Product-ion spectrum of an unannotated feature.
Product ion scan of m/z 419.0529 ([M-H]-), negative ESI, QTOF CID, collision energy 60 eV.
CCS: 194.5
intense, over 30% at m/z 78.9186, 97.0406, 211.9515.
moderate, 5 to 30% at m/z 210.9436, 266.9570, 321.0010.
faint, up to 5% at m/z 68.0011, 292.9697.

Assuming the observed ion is [M-H]-, M is 419.0529 + 1.0073 = 420.0602 Da.
Elemental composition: C18H18BrFN4O2, +1.1 ppm, RDBE 11.
Working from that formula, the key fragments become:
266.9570 C10H5BrFN2O-, loss of C8H12N2O
211.9515 C8H4BrFN-, loss of C10H13N3O2
210.9436 C8H3BrFN-, loss of C10H14N3O2
97.0406 C4H5N2O-, loss of C14H12BrFN2O
78.9186 Br-, loss of C18H17FN4O2; bromide
These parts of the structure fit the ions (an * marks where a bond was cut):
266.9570 *CN(*)C(=O)c1cc2c(F)cc(Br)cc2[nH]1
211.9515 *c1cc2c(F)cc(Br)cc2[nH]1
210.9436 *c1cc2c(F)cc(Br)cc2[nH]1
97.0406 *c1noc(CC)n1
We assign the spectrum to 6-bromo-2-[2-(5-ethyl-1,2,4-oxadiazol-3-yl)piperidine-1-carbonyl]-4-fluoro-1H-indole, formula C18H18BrFN4O2, SMILES O=C(c1cc2c(F)cc(Br)cc2[nH]1)N1CCCCC1c1noc(CC)n1.
